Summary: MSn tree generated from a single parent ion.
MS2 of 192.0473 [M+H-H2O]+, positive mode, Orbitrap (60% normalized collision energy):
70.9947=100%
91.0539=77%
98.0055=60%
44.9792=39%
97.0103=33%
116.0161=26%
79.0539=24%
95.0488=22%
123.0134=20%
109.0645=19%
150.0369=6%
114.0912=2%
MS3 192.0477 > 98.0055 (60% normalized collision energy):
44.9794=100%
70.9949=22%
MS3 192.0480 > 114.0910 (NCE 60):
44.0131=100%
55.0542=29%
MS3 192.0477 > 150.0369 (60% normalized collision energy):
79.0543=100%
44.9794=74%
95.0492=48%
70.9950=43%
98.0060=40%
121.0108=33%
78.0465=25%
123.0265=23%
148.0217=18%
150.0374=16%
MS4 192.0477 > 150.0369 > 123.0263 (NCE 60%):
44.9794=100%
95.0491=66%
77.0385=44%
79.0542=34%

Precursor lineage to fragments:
C10H10NOS+ -(C6H6O)-> C4H4NS+
C10H10NOS+ -(C2H2O)-> C8H8NS+ -(CHN)-> C7H7S+
formula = C10H11NO2S
smiles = O=C(O)C1C2CCC1(c1cscn1)C2
